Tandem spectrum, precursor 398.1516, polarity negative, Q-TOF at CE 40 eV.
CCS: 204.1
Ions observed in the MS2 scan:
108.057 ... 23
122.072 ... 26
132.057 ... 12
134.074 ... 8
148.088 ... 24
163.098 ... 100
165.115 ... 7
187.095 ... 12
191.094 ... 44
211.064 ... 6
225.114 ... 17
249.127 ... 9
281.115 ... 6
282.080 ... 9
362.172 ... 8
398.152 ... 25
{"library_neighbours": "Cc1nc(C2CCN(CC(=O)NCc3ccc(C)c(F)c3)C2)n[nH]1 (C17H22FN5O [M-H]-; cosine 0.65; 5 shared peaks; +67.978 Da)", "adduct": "[M-H]-", "neutral_mass": "399.1574", "candidate_formulas": "C19H22ClN7O (+3.6 ppm), C24H21F4N (-5.4 ppm), C13H21N9O6 (-6.5 ppm); 113 CHNOPSFCl formulas within 10 ppm", "formula": "C19H22ClN7O", "fragments": "191.094 C9H11N4O-; 163.098 C8H11N4-; 122.072 C6H8N3-", "smiles": "Cc1cc(C)n(-c2ccc(Cl)c(C(=O)N3CCCC(c4n[nH]c(C)n4)C3)n2)n1"}
